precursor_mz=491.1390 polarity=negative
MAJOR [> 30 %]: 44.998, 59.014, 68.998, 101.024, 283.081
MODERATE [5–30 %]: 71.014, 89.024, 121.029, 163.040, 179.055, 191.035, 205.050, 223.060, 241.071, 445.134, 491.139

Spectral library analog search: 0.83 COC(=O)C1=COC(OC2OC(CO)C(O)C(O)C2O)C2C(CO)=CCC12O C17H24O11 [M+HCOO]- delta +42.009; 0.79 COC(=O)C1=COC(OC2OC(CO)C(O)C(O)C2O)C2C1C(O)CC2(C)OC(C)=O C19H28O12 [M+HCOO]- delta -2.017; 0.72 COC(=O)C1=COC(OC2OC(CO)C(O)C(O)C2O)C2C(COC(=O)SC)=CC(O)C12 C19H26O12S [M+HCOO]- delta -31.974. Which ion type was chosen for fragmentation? [M+HCOO]-. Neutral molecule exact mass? 446.1424. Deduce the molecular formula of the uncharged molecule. C19H26O12. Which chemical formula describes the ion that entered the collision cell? C20H27O14-. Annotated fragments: 283.081 C13H15O7-; 101.024 C4H5O3-; 68.998 C3HO2-; 59.014 C2H3O2-; 44.998 CHO2-. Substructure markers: 59.014 = acetate or sugar cross-ring ion. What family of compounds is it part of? Lipids and lipid-like molecules > Prenol lipids > Terpene glycosides. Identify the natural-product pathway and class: Terpenoids > Monoterpenoids. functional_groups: ester; alcohol; methoxy; glycoside. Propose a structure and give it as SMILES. C12C(COC(C)=O)=CC(O)C1C(C(=O)OC)=COC2OC1OC(CO)C(O)C(O)C1O. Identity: Daphylloside. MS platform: Orbitrap ID-X, MSn scans merged into one pseudo-MS2. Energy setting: stepped or merged NCE 15/20/40/60.
